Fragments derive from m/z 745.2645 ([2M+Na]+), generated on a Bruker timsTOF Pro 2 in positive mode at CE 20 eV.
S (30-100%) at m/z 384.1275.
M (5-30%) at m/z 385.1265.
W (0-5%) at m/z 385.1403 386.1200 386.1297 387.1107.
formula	C17H20FN5OS
rdbe	10
